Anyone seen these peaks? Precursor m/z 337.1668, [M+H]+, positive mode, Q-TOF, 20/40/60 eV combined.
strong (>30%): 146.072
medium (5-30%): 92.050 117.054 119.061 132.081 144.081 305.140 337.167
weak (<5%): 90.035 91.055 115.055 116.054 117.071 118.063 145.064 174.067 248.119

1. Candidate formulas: C12H20N10S (+0.6 ppm), C19H20N4O2 (+2.7 ppm), C11H24N6O4S (+4.6 ppm), C11H25ClN8S (-4.8 ppm), C9H24N10S2 (-9.4 ppm); 43 CHNOPSFCl formulas within 10 ppm
2. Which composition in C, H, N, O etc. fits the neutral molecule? C19H20N4O2
3. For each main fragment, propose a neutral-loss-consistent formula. 305.140 C18H17N4O+; 146.072 C8H8N3+; 144.081 C10H10N+
4. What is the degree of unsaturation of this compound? 12
5. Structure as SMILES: COC1(c2ccccc2)CN(C(=O)Cn2ncc3cc(C)cnc32)C1
6. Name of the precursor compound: 1-(3-methoxy-3-phenylazetidin-1-yl)-2-{5-methyl-1H-pyrazolo[3,4-b]pyridin-1-yl}ethan-1-one
